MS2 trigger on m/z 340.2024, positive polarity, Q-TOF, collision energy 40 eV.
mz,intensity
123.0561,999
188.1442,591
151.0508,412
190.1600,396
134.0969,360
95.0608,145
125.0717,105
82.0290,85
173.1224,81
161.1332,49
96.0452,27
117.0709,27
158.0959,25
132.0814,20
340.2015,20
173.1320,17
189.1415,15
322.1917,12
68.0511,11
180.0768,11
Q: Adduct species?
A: [M+H]+
Q: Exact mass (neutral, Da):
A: 339.1947
Q: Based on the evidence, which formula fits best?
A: C20H25N3O2
Q: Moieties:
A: amide; benzene ring
Q: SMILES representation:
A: C(C)(C)(C)c1ccc2c(c1)CCN(C(=O)c1nc(C)c(C)[nH]c1=O)C2
